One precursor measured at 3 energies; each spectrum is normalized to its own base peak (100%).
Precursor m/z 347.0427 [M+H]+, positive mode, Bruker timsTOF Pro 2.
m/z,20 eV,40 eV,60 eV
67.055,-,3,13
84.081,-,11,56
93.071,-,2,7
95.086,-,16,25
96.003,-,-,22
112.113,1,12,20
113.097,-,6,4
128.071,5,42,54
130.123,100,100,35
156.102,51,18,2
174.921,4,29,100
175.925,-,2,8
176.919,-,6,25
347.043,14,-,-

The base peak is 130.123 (C7H16NO+) when the collision energy is low and 174.921 (C5H4BrS+) when it is high.
{"fragments": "174.921 C5H4BrS+; 156.102 C8H14NO2+; 130.123 C7H16NO+; 128.071 C6H10NO2+; 112.113 C7H14N+; 96.003 C5H4S+; 95.086 C7H11+; 84.081 C5H10N+", "formula": "C13H19BrN2O2S", "smiles": "C(=O)(NCc1sccc1Br)N1CCCCC1CCO"}
